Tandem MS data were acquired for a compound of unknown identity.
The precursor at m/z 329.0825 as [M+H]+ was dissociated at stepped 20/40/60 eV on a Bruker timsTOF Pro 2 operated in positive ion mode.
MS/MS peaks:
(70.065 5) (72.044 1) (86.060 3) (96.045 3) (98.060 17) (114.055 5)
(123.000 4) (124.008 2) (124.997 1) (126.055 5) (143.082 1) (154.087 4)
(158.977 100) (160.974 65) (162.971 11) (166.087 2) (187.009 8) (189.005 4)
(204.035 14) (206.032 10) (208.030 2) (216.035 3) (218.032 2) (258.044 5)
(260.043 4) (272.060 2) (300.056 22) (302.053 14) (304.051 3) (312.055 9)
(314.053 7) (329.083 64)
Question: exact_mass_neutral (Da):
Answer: 328.0745
Question: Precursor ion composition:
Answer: C15H19Cl2N2O2+
Question: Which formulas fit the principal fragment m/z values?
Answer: 312.055 C15H16Cl2NO2+, 300.056 C14H16Cl2NO2+, 204.035 C9H12Cl2N+, 158.977 C7H5Cl2+, 98.060 C5H8NO+
Question: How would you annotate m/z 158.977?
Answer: C7H5Cl2+
Question: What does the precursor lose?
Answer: H3N (ammonia) to 312.055
Question: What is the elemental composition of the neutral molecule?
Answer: C15H18Cl2N2O2
Question: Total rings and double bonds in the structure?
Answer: 7
Question: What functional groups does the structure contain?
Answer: amide, lactam, benzene ring, aryl chloride
Question: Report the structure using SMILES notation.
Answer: CC(CNC(=O)C1CCC(=O)NC1)c1c(Cl)cccc1Cl
